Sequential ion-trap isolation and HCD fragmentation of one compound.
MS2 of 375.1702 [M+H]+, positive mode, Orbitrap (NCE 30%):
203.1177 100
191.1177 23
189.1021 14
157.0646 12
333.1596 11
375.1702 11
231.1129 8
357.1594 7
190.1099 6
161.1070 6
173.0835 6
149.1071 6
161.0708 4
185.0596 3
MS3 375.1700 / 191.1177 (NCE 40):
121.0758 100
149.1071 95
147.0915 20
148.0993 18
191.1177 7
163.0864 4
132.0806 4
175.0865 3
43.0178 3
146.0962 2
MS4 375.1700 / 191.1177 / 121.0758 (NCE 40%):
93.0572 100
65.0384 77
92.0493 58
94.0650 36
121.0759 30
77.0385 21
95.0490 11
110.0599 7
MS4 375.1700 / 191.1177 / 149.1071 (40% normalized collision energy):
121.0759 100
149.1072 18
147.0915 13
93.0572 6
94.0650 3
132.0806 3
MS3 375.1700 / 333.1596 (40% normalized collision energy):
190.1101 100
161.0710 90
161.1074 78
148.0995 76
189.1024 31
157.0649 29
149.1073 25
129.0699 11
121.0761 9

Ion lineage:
C23H23N2O3+, minus C12H8O2 gives C11H15N2O+, minus C4H6O gives C7H9N2+
C23H23N2O3+, minus C12H8O2 gives C11H15N2O+, minus C2H2O gives C9H13N2+
C23H23N2O3+, minus C2H2O gives C21H21N2O2+
FORMULA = C23H22N2O3
SMILES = CC(=O)N1CCCc2ccc(NC(=O)COc3ccc4ccccc4c3)cc21
